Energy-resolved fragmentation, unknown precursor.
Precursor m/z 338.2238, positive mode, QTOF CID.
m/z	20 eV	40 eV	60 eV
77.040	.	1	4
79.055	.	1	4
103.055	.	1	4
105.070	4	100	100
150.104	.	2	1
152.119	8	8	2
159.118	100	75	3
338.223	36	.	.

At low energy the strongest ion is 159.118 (C12H15+), but at high energy 105.070 (C8H9+) outgrows it.
Which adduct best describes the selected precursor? [M+H]+. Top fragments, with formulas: 159.118 C12H15+, 105.070 C8H9+. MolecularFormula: C21H27N3O. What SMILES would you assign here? C1CC(c2ccn[nH]2)CCN1C(=O)C1(c2cccc(C)c2)CCCC1.
